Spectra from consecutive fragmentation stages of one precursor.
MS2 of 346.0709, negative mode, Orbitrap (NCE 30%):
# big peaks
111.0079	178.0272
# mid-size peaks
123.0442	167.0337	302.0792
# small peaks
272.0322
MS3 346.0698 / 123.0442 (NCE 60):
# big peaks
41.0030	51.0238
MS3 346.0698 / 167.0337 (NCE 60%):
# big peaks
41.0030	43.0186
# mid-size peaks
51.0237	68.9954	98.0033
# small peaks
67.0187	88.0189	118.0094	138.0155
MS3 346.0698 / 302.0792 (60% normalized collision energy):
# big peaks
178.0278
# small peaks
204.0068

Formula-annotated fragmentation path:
C15H12F4NO4-, minus C8H5F4NO2 gives C7H7O2-
C15H12F4NO4-, minus CO2 gives C14H12F4NO2-
Q: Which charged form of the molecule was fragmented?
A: [M-H]-
Q: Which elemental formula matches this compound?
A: C15H13F4NO4
Q: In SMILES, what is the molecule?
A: O=C(O)C1C2CCC(O2)C1C(=O)Nc1ccc(F)c(C(F)(F)F)c1
